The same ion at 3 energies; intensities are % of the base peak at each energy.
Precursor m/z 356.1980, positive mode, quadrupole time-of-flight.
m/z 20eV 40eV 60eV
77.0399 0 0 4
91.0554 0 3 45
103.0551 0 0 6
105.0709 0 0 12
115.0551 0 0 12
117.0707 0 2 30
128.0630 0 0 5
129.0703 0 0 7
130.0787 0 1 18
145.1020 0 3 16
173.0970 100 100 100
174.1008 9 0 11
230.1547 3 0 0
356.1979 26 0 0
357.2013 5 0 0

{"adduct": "[M+H]+", "fragments": "173.0970 C12H13O+, 145.1020 C11H13+, 130.0787 C10H10+, 117.0707 C9H9+, 115.0551 C9H7+, 105.0709 C8H9+, 91.0554 C7H7+", "formula": "C20H25N3O3", "name": "(2R,6R)-4-(4-cyclopentylbenzoyl)-2-methyl-6-(5-methyl-1,3,4-oxadiazol-2-yl)morpholine", "smiles": "Cc1nnc(C2CN(C(=O)c3ccc(C4CCCC4)cc3)CC(C)O2)o1"}
